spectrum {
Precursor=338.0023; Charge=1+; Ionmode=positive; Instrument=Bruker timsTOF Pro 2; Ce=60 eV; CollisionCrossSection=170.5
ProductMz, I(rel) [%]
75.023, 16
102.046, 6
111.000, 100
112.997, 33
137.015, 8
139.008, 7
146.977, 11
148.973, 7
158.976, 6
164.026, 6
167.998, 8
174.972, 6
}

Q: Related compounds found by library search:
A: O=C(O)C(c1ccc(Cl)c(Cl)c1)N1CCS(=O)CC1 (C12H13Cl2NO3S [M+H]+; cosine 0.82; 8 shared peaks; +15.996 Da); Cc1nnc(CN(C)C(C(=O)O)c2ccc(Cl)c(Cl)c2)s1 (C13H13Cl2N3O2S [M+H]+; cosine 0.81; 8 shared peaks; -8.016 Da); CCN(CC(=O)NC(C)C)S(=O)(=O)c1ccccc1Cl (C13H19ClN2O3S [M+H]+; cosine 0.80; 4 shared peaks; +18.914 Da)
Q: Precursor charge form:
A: [M+H]+
Q: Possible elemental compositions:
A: C9H14Cl2FNO5S (-1.0 ppm), C12H13Cl2NO4S (+2.3 ppm), C8H3ClF3N7O3 (+3.6 ppm); 102 CHNOPSFCl formulas within 10 ppm
Q: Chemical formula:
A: C12H13Cl2NO4S
Q: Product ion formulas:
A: 164.026 C9H7ClN+; 158.976 C7H5Cl2+; 146.977 C6H5Cl2+; 111.000 C6H4Cl+; 75.023 C6H3+
Q: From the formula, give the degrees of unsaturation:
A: 6
Q: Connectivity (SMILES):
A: O=C(O)C(c1cccc(Cl)c1Cl)N1CCS(=O)(=O)CC1
